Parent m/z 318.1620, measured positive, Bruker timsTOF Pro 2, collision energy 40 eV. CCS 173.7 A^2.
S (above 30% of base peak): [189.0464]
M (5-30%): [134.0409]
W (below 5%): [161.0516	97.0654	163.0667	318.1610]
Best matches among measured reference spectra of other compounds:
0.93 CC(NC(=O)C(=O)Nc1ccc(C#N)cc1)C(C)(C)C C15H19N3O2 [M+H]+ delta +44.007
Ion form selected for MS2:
[M+H]+
What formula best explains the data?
C17H20FN3O2
Major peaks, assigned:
189.0464 C10H6FN2O+; 161.0516 C9H6FN2+
What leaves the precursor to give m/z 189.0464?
C7H15NO
Structure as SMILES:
CN(CC1CCCOC1)C(=O)c1cncn1-c1ccc(F)cc1
